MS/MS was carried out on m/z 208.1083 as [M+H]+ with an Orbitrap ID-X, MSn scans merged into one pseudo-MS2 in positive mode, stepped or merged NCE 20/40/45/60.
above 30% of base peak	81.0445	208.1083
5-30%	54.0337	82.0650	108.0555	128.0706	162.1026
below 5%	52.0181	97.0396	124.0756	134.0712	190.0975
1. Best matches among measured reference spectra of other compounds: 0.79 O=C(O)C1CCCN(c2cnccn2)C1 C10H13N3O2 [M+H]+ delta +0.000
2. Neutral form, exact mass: 207.1008
3. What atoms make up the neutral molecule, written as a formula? C10H13N3O2
4. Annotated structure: O=C(O)C1CCN(c2cnccn2)CC1
